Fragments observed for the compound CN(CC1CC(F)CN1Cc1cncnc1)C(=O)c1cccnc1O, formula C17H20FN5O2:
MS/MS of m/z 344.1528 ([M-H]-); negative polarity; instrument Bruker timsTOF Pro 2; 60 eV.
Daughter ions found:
Masse 79.0302 Int. 0.14 | Masse 92.0136 Int. 0.03 | Masse 93.0219 Int. 0.10 | Masse 93.0465 Int. 0.04 | Masse 94.0303 Int. 1.00
Masse 107.0376 Int. 0.15 | Masse 151.0511 Int. 0.20
